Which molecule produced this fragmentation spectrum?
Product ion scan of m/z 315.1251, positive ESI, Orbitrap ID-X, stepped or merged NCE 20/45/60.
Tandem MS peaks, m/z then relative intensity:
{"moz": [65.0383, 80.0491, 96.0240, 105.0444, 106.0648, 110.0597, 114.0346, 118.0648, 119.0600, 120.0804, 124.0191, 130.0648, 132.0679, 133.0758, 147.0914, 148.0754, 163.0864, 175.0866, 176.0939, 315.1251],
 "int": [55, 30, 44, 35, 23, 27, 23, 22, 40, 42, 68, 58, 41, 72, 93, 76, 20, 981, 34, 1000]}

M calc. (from [M+H]+): 315.1251 - 1.0073 = 314.1178 Da
Elemental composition C16H15FN4O2 (-0.3 ppm, RDBE 11), picked from 24 formulas within 5 ppm.
MS2 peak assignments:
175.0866 C10H11N2O+, loss of C6H5FN2O
147.0914 C9H11N2+, loss of C7H5FN2O2
133.0758 C8H9N2+, loss of C8H7FN2O2
130.0648 C9H8N+, loss of C7H8FN3O2
124.0191 C6H3FNO+, loss of C10H13N3O
Each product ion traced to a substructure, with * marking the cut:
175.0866 *Cc1cncc(N2CCCC2=O)c1
124.0191 *C(=O)c1cncc(F)c1
Identity: 5-fluoro-N-{[5-(2-oxopyrrolidin-1-yl)pyridin-3-yl]methyl}pyridine-3-carboxamide, C16H15FN4O2, structure c1(CNC(=O)c2cncc(F)c2)cncc(N2CCCC2=O)c1.
